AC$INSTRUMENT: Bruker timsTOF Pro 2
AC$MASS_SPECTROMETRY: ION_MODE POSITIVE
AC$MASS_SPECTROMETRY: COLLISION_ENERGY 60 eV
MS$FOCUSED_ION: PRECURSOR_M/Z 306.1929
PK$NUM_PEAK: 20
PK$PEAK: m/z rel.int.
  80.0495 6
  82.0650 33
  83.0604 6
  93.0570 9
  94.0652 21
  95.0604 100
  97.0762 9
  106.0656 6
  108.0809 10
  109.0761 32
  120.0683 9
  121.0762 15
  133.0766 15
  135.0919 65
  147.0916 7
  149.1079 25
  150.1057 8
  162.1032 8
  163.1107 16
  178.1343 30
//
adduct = [M+H]+
formula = C15H23N5O2
smiles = C1CC(c2cc(C)[nH]n2)CN(Cc2nc(CCOC)no2)C1
name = 1-{[3-(2-methoxyethyl)-1,2,4-oxadiazol-5-yl]methyl}-3-(5-methyl-1H-pyrazol-3-yl)piperidine
